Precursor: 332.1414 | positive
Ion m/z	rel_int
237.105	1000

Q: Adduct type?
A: [M+H]+
Q: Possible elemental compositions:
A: C9H25N5O4S2 (-2.0 ppm), C17H18FN3O3 (+2.7 ppm), C11H19FN7O2P (+5.8 ppm); 55 CHNOPSFCl formulas within 10 ppm
Q: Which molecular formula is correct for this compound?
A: C17H18FN3O3
Q: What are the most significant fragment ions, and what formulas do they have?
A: 237.105 C12H14FN2O2+
Q: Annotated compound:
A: 3-fluoro-4-[(2S,4R)-4-methoxy-2-[(pyridin-3-yloxy)methyl]pyrrolidine-1-carbonyl]pyridine
Q: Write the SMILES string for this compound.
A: C1C(OC)CC(COc2cccnc2)N1C(=O)c1ccncc1F
Q: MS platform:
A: Bruker timsTOF Pro 2
Q: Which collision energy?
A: 20 eV
Q: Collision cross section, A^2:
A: 178.1
